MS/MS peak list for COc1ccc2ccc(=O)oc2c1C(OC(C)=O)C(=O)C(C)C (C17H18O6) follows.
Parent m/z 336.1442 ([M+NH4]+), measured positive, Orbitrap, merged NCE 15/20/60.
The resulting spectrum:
m/z (Th)	103.054	131.049	159.044	161.060	189.055	203.071	231.102	259.097
Relative	5	63	4	4	30	3	100	2
annotation	C8H7+	C9H7O+	C10H7O2+	C10H9O2+	C11H9O3+	C12H11O3+	C14H15O3+	C15H15O4+
